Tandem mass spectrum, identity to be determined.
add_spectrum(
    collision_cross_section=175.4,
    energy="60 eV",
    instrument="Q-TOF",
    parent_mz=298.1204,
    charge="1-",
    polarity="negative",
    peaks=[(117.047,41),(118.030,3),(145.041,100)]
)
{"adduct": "[M-H]-", "precursor_ion": "C16H16N3O3-", "fragments": "145.041 C8H5N2O-, 117.047 C7H5N2-", "formula": "C16H17N3O3", "groups": "amide, benzene ring", "smiles": "O=C(NCC1CC2CCC1O2)c1n[nH]c2ccccc2c1=O", "name": "rac-N-{[(1R,2R,4S)-7-oxabicyclo[2.2.1]heptan-2-yl]methyl}-4-oxo-1,4-dihydrocinnoline-3-carboxamide"}
